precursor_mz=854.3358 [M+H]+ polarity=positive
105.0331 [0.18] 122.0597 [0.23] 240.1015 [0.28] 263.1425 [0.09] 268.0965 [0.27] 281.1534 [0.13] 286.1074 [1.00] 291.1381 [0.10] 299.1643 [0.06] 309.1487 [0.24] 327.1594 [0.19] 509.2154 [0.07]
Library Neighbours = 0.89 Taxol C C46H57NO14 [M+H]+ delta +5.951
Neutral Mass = 853.3310
Formula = C47H51NO14
Precursor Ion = C47H52NO14+
Fragments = 286.1074 C16H16NO4+, 268.0965 C16H14NO3+, 240.1015 C15H14NO2+, 122.0597 C7H8NO+, 105.0331 C7H5O+
Class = Prenol lipids / Diterpenoids
Groups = ester; amide; ketone; alcohol; benzene ring
Smiles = CC(=O)OC1C(=O)C2(C)C(O)CC3OCC3(OC(C)=O)C2C(OC(=O)c2ccccc2)C2(O)CC(OC(=O)C(O)C(NC(=O)c3ccccc3)c3ccccc3)C(C)=C1C2(C)C
Instrument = Orbitrap ID-X
Collision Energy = 15% (normalized)
